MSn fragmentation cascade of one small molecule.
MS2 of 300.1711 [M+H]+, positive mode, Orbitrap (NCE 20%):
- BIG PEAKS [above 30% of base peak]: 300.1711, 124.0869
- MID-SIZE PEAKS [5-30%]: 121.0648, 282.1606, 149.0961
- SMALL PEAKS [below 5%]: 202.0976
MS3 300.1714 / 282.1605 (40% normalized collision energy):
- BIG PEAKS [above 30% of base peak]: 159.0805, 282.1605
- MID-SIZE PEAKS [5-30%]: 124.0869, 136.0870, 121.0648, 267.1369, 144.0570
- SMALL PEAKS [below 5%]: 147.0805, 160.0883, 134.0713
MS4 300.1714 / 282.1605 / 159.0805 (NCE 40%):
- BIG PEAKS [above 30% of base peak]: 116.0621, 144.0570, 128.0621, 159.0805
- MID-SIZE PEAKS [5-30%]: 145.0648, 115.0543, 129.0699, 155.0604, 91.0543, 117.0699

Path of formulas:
C17H22N3O2+, minus H2O gives C17H20N3O+, minus C6H9N3 gives C11H11O+
Question: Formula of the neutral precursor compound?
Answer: C17H21N3O2
Question: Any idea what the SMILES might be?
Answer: COc1ccc(CC(C)C(=O)Nc2cc(C3CC3)[nH]n2)cc1
